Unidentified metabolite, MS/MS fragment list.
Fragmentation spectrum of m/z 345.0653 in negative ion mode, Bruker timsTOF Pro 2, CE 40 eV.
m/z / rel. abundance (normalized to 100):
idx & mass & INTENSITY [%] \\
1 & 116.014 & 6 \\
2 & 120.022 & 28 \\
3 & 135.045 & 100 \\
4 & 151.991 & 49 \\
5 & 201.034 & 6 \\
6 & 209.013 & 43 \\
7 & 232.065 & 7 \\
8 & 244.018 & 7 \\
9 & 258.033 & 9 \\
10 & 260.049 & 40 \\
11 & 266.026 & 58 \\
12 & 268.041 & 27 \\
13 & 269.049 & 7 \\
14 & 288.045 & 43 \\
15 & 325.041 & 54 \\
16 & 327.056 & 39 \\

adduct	[M-H]-
formula	C17H15ClN2O4
smiles	CNC(=O)c1cc(Cl)ccc1NC(=O)c1ccc(C(=O)OC)cc1
